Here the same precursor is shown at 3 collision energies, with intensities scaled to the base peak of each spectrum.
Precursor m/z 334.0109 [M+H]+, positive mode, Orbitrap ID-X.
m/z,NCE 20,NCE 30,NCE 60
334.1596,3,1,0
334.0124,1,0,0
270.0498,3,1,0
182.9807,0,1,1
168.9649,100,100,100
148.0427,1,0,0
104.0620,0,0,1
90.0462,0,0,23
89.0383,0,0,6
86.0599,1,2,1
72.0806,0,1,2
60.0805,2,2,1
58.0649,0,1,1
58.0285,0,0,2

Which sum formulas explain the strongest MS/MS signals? 168.9649 C7H6Br+, 90.0462 C7H6+. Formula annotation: C12H16BrNO3S. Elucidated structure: CCN(C)C(=O)CS(=O)(=O)Cc1ccc(Br)cc1.
